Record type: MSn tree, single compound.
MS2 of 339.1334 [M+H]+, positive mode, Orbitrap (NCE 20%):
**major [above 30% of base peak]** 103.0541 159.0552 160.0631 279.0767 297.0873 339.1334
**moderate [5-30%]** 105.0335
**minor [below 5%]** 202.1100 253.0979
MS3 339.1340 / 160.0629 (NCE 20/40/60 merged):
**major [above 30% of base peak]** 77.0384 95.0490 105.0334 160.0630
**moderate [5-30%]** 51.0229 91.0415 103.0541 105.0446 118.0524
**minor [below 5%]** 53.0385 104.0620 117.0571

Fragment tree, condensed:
C19H19N2O4+, minus C10H11O3 gives C9H8N2O+
Based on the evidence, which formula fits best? C19H18N2O4. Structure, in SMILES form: CCCOC(=O)c1ccc(OCc2nnc(-c3ccccc3)o2)cc1.
